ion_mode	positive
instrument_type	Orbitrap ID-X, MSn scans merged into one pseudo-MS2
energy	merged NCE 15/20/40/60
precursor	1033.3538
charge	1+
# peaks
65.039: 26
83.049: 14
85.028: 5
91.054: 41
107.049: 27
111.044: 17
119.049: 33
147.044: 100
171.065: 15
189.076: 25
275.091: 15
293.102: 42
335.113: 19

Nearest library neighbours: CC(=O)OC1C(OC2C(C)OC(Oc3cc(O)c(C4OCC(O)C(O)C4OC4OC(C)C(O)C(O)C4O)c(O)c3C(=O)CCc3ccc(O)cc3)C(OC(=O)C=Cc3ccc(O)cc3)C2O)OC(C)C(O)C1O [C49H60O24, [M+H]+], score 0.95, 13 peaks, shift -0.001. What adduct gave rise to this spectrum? [M+H]+. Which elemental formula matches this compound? C49H60O24. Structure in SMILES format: CC(=O)OC1C(C)OC(OC2C(C)OC(OC3C(C)OC(c4c(O)cc(OC5OC(CO)C(O)C5O)c(C(=O)CCc5ccc(O)cc5)c4O)C(O)C3O)C(O)C2OC(=O)C=Cc2ccc(O)cc2)C(O)C1O.
